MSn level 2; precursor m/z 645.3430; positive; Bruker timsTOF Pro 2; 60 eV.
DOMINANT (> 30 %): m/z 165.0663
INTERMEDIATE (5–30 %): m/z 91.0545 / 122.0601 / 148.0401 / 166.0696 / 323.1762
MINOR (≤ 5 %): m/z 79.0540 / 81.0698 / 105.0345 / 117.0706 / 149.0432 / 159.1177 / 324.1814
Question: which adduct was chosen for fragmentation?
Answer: [2M+H]+
Question: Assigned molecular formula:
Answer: C20H22N2O2
Question: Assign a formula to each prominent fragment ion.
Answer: 165.0663 C8H9N2O2+; 148.0401 C8H6NO2+; 91.0545 C7H7+
Question: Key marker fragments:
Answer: 91.0545 = benzyl/tropylium
Question: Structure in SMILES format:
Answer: NC(=O)c1cccc(C(=O)NC2CCC(c3ccccc3)CC2)c1
